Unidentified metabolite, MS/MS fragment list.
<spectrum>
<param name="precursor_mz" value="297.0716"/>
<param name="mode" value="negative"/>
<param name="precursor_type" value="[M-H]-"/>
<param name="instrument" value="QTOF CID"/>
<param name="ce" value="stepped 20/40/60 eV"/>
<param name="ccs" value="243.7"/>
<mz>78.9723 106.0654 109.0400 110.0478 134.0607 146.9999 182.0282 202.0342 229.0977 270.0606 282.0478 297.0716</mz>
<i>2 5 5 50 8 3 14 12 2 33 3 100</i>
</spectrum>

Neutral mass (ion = [M-H]-): 297.0716 + 1.0073 = 298.0789 Da.
Of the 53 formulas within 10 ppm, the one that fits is C13H15FN2O3S (+0.5 ppm, RDBE 7).
The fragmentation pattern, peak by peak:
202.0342 C8H9FNO2S-, loss of C5H5NO
182.0282 C8H8NO2S-, loss of C5H6FNO
110.0478 C5H6N2O-, loss of C8H8FO2S
109.0400 C5H5N2O-, loss of C8H9FO2S
Possible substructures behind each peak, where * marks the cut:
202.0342 *NS(=O)(=O)Cc1ccc(C)cc1F
182.0282 *NS(=O)(=O)Cc1ccc(C)cc1*
110.0478 *Nc1onc(C)c1C
109.0400 *Nc1onc(C)c1C
Verdict: N-(3,4-dimethyl-1,2-oxazol-5-yl)-1-(2-fluoro-4-methylphenyl)methanesulfonamide, formula C13H15FN2O3S, SMILES Cc1ccc(CS(=O)(=O)Nc2onc(C)c2C)c(F)c1.
